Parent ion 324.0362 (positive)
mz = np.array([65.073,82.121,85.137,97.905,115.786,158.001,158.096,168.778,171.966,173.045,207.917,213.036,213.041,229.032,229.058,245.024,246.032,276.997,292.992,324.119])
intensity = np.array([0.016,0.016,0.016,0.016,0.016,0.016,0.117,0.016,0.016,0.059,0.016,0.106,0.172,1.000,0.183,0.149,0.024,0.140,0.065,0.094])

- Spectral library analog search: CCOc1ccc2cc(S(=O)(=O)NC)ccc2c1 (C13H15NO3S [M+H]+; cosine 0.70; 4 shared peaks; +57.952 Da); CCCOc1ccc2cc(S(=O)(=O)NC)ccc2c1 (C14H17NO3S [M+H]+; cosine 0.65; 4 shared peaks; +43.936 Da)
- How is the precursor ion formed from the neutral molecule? [M+H]+
- Exact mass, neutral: 323.0286
- Give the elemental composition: C14H13NO4S2
- Composition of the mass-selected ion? C14H14NO4S2+
- Peak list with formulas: 276.997 C13H9O3S2+; 229.032 C13H9O2S+; 213.036 C13H9OS+
- m/z 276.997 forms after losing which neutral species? CH5NO
- Translate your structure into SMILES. CNS(=O)(=O)c1ccc(Sc2ccccc2C(=O)O)cc1
- Instrument: Bruker timsTOF Pro 2
- Energy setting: 20 eV
- CCS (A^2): 173.3
